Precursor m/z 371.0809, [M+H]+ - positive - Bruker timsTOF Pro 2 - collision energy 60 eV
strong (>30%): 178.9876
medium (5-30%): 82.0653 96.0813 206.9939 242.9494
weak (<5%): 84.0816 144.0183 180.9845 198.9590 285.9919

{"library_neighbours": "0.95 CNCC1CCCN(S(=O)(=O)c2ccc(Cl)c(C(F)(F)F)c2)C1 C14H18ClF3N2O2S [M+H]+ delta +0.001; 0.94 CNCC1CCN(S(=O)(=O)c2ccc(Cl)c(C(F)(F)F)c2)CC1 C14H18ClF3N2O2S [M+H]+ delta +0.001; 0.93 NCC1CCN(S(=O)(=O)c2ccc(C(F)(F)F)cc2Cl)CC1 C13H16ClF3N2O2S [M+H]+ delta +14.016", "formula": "C14H18ClF3N2O2S", "fragments": "242.9494 C7H3ClF3O2S+, 178.9876 C7H3ClF3+, 96.0813 C6H10N+, 82.0653 C5H8N+", "name": "({1-[2-chloro-4-(trifluoromethyl)benzenesulfonyl]piperidin-3-yl}methyl)(methyl)amine", "smiles": "CNCC1CCCN(S(=O)(=O)c2ccc(C(F)(F)F)cc2Cl)C1"}
